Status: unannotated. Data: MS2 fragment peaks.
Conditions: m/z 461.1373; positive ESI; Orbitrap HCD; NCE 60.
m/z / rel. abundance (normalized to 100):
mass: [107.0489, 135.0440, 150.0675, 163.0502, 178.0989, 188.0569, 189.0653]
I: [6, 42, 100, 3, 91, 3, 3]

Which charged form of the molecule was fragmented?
[M+H]+
Top-ranked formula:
C22H24N2O7S
Deduced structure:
N1(C(CS(C)(=O)=O)c2ccc(OC)c(OCC)c2)C(=O)c2cccc(NC(C)=O)c2C1=O
Chemical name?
Apremilast
